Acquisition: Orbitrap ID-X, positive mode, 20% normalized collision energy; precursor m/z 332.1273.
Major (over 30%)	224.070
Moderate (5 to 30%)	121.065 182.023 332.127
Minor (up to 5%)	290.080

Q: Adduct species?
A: [M+H]+
Q: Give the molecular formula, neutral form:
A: C16H18ClN5O
Q: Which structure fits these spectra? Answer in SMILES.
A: COc1ccc(CNc2nc(Cl)nc3c2ncn3C(C)C)cc1
